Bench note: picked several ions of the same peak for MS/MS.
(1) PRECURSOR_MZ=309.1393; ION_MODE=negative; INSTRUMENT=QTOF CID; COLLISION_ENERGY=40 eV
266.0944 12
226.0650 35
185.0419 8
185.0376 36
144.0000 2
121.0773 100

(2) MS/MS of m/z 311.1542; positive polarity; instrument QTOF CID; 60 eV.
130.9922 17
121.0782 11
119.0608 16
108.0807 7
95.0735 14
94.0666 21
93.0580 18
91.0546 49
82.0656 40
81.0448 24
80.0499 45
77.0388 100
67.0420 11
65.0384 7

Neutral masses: 310.1466 from 309.1393 as [M-H]-, 310.1469 from 311.1542 as [M+H]+.
Q: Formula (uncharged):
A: C14H22N4O2S
Q: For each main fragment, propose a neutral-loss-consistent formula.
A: from the [M+H]+ precursor, 91.0546 C7H7+, 82.0656 C5H8N+, 81.0448 C4H5N2+, 80.0499 C5H6N+, 77.0388 C6H5+
Q: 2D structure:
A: NC1CC(NS(=O)(=O)c2cnn(CC3CC3)c2)C12CCC2
Q: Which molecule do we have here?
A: N-{3-aminospiro[3.3]heptan-1-yl}-1-(cyclopropylmethyl)-1H-pyrazole-4-sulfonamide
